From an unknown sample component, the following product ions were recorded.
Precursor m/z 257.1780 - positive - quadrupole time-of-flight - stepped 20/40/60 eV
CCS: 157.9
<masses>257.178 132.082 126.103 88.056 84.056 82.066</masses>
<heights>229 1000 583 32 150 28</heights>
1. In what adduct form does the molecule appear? [M+H]+
2. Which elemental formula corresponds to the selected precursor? C12H22FN4O+
3. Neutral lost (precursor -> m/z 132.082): C6H11N3
4. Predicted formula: C12H21FN4O
5. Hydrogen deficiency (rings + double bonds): 4
6. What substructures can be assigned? alcohol, tertiary amine, pyrrolidine
7. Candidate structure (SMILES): CCCn1c(C)nnc1CN1CC(F)CC1CO
